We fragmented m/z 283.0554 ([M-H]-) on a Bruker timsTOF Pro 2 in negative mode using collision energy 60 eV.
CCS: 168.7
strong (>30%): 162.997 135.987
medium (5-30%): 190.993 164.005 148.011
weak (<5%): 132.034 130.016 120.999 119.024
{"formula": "C15H12N2O2S", "smiles": "CC(=O)Nc1nc2ccc(Oc3ccccc3)cc2s1"}
